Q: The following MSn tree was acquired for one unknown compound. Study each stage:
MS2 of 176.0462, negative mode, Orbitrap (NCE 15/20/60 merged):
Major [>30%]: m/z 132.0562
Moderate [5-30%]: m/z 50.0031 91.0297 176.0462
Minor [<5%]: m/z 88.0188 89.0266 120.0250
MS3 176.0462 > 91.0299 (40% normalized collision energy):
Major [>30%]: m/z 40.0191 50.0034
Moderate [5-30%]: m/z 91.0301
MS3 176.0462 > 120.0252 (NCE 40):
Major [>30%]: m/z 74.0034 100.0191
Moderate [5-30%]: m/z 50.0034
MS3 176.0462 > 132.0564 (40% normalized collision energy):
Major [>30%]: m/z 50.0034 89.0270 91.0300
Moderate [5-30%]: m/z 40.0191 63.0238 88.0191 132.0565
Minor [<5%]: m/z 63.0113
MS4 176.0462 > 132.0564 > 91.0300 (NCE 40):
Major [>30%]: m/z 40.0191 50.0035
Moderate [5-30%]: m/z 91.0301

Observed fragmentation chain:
C8H6N3O2- -(CO2)-> C7H6N3- -(C2H3N)-> C5H3N2-
1. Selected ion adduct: [M-H]-
2. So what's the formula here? C8H7N3O2
3. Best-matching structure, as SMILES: Cc1nnc2ccc(C(=O)O)cn12
